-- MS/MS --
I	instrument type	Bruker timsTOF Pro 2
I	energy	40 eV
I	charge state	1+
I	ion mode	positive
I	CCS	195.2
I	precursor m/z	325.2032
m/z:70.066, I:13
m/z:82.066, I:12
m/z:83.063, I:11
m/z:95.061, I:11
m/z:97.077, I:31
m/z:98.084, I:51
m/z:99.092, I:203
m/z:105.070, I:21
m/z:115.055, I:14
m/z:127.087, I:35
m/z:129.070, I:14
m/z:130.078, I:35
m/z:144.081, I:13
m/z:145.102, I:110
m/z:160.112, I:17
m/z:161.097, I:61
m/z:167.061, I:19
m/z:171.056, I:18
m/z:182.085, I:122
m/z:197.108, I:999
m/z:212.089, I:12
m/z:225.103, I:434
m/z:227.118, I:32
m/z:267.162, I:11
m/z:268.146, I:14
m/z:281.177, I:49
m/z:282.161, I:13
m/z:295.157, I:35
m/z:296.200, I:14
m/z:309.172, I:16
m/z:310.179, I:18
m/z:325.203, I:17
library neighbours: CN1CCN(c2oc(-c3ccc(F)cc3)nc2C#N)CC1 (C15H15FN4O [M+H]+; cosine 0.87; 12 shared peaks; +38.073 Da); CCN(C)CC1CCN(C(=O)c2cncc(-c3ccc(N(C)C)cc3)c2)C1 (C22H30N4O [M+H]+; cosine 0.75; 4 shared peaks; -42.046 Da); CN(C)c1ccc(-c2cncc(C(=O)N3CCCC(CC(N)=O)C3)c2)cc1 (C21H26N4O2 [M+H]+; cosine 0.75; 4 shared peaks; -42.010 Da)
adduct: [M+H]+
formula: C19H24N4O
fragments: 225.103 C14H13N2O+, 197.108 C13H13N2+, 182.085 C12H10N2+, 99.092 C5H11N2+, 98.084 C5H10N2+
smiles: CN1CCN(c2oc(-c3ccc(C(C)(C)C)cc3)nc2C#N)CC1
